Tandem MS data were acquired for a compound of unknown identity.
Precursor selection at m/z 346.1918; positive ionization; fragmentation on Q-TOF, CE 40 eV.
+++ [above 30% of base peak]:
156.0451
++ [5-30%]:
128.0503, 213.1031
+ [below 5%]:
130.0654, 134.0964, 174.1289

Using [M+H]+, the arithmetic 346.1918 - 1.0073 gives 345.1845 Da for M.
formula_candidates=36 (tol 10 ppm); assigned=C22H23N3O; error=+1.2 ppm; rdbe=13
My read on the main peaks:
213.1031 C13H13N2O+, loss of C9H11N
156.0451 C10H6NO+, loss of C12H18N2
128.0503 C9H6N+, loss of C13H18N2O
For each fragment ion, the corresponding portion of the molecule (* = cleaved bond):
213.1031 *C(C)CNC(=O)c1cccc2ncccc12
156.0451 *C(=O)c1cccc2ncccc12
128.0503 *c1cccc2ncccc12
The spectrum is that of N-[2-(1,2,3,4-tetrahydroisoquinolin-2-yl)propyl]quinoline-5-carboxamide, C22H23N3O, SMILES CC(CNC(=O)c1cccc2ncccc12)N1CCc2ccccc2C1.
